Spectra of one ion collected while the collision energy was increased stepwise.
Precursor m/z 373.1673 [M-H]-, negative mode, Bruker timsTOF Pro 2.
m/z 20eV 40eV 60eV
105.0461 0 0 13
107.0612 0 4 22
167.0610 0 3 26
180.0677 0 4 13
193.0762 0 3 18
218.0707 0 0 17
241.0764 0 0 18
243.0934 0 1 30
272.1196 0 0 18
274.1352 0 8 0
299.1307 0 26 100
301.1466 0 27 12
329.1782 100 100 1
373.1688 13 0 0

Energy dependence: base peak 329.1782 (C21H21N4-) at low CE -> 299.1307 (C19H15N4-) at high CE.
Write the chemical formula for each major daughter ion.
329.1782 C21H21N4-, 301.1466 C19H17N4-, 299.1307 C19H15N4-, 272.1196 C18H14N3-, 243.0934 C17H11N2-, 241.0764 C17H9N2-, 167.0610 C11H7N2-, 107.0612 C6H7N2-
What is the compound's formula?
C22H22N4O2
Structure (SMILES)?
CCN1CC(=Cc2cc3n(n2)CCC3)c2nc3ccccc3c(C(=O)O)c2C1
